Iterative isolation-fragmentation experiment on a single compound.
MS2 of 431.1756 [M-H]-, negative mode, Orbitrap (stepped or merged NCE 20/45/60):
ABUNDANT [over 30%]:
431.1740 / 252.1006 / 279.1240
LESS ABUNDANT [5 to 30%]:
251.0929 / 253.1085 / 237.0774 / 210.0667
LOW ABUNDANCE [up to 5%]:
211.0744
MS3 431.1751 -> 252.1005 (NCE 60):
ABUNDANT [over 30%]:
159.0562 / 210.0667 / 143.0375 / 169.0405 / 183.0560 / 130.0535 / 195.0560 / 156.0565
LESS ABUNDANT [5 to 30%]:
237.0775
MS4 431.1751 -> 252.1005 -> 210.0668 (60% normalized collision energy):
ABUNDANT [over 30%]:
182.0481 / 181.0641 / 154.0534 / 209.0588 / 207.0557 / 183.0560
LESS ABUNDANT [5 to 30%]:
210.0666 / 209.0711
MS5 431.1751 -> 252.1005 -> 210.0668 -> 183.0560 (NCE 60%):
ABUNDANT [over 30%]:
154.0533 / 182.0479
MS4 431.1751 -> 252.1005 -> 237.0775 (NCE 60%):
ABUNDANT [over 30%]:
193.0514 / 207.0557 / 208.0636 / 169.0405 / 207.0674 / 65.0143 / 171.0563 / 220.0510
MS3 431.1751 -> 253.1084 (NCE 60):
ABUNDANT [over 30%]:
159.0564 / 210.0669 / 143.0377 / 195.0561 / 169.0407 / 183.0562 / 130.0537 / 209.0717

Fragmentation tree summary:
C21H27N4O4S- -(C7H14O3S)-> C14H13N4O-
Formula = C21H28N4O4S
Smiles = c1c(OCCOC)c(S(=O)(=O)C(C)(C)C)cc2c(Nc3n[nH]c(C)c3C)ccnc12
Name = RIP2 kinase inhibitor 2
